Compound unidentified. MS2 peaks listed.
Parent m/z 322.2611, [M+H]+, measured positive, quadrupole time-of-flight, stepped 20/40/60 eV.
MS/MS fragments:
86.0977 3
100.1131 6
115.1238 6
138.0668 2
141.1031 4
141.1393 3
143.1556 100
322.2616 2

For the [M+H]+ case the neutral comes to 322.2611 - 1.0073 = 321.2538 Da.
Exam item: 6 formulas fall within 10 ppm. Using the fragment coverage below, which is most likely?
C14H32FN5O2 -0.6 ppm, 95%
C15H36N3O2P -2.1 ppm, 95%
C17H31N5O +3.0 ppm, 100%
C14H35N5OS -7.5 ppm, 95%
C17H31N5O accounts for the largest share of fragment intensity and is selected (+3.0 ppm, RDBE 5).
Observed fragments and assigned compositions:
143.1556 C8H19N2+, loss of C9H13N3O
141.1031 C7H13N2O+, loss of C10H19N3
115.1238 C6H15N2+, loss of C11H17N3O
100.1131 C6H14N+, loss of C11H18N4O
86.0977 C5H12N+, loss of C12H20N4O
Candidate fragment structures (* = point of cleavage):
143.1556 *N1CCCN(CCC)CC1
141.1031 *CN1CCCN(C(*)=O)CC1
115.1238 *CN1CCCN(*)CC1
Best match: N-[3,5-dimethyl-1-(propan-2-yl)-1H-pyrazol-4-yl]-4-propyl-1,4-diazepane-1-carboxamide (C17H31N5O), SMILES CCCN1CCCN(C(=O)Nc2c(C)nn(C(C)C)c2C)CC1
